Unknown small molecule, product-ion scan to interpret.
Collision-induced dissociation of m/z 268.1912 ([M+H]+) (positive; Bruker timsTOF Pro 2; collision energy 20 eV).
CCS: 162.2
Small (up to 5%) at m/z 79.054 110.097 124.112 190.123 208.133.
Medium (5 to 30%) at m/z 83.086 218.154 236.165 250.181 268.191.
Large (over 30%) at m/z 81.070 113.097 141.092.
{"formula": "C15H25NO3", "smiles": "COCCC1(C(=O)N2CCC(O)(C3CC3)C2)CCC1"}
